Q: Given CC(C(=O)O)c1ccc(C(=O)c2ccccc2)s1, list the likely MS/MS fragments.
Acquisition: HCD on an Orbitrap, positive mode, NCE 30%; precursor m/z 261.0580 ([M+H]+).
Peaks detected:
over 30% | 105.0335
5 to 30% | 183.0114 215.0530 261.0584
up to 5% | 95.0492
